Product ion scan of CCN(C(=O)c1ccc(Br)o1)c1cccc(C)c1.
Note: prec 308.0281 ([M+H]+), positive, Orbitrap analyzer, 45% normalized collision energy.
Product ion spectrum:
91.0539 2, 106.0648 6, 109.0644 2, 134.0598 34, 171.9392 15,
172.9232 100, 199.9706 3, 261.9869 2, 308.0292 2
